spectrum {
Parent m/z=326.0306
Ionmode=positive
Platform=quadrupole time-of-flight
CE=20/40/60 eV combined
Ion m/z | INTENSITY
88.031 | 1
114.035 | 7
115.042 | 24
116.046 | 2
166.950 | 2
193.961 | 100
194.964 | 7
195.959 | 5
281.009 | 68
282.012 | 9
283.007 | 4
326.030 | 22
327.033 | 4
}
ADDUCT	[M+H]+
FORMULA	C13H13BrFN3O
SMILES	N#Cc1ccc(CN2CC(F)CC2C(N)=O)c(Br)c1
NAME	(2S,4R)-1-[(2-bromo-4-cyanophenyl)methyl]-4-fluoropyrrolidine-2-carboxamide
